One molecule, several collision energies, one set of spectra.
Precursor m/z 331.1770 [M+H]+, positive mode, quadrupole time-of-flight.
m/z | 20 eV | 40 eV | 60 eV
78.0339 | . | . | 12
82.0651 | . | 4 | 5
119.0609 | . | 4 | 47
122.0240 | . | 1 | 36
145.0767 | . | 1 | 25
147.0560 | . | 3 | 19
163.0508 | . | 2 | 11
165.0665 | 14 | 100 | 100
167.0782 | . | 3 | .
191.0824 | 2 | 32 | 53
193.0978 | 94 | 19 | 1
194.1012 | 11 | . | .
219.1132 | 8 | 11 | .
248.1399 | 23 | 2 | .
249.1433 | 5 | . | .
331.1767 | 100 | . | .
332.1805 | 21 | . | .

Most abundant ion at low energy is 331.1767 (C17H23N4O3+); at high energy it is 165.0665 (C8H9N2O2+).
fragments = 248.1399 C13H18N3O2+, 219.1132 C12H15N2O2+, 193.0978 C10H13N2O2+, 191.0824 C10H11N2O2+, 165.0665 C8H9N2O2+, 163.0508 C8H7N2O2+, 147.0560 C8H7N2O+, 145.0767 C9H9N2+
formula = C17H22N4O3
smiles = CCOC(=O)c1ccc(N2CCN(Cc3cc(C)on3)CC2)nc1
